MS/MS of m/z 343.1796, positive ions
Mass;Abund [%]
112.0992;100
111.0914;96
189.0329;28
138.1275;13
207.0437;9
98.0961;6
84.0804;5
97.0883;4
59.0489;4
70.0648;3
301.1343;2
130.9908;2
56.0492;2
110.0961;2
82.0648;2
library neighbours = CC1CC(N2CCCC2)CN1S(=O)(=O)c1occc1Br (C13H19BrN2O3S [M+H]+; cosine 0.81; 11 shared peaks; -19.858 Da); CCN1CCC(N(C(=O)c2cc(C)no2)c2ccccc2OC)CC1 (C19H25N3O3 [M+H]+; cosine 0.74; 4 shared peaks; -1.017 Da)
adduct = [M+H]+
formula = C15H26N4O3S
diagnostic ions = 70.0648 = pyrrolinium (proline/pyrrolidine immonium)
smiles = c1(S(=O)(=O)N2CC(N3CCCC3)CC2C)cnn(CCOC)c1
instrument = Orbitrap ID-X
collision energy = 45% (normalized)
